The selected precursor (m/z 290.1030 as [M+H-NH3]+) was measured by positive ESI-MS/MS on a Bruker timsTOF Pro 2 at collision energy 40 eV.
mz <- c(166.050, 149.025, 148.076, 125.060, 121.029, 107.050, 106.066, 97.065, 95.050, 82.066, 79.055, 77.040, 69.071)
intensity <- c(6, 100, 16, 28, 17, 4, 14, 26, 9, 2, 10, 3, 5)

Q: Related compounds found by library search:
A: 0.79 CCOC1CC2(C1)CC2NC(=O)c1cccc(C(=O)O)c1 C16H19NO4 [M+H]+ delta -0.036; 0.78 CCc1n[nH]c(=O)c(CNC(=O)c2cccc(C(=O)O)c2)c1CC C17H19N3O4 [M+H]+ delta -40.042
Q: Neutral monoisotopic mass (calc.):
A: 306.1216
Q: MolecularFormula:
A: C15H18N2O5
Q: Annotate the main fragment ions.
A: 149.025 C8H5O3+; 148.076 C9H10NO+; 125.060 C7H9O2+; 121.029 C7H5O2+; 106.066 C7H8N+; 97.065 C6H9O+; 95.050 C6H7O+; 79.055 C6H7+
Q: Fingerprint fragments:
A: 77.040 = phenyl
Q: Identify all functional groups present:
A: carboxylic acid, amide, benzene ring
Q: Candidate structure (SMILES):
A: NC(=O)CC1(NC(=O)c2ccc(C(=O)O)cc2)CCOCC1
